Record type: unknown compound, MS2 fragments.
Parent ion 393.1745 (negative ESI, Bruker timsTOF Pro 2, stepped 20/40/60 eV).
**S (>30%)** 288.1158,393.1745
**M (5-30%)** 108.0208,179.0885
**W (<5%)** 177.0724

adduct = [M-H]-
neutral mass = 394.1805
precursor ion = C22H22FN4O2-
formula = C22H23FN4O2
smiles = O=C(Nc1ccn(CCc2ccncc2)n1)C1(c2ccc(F)cc2)CCOCC1
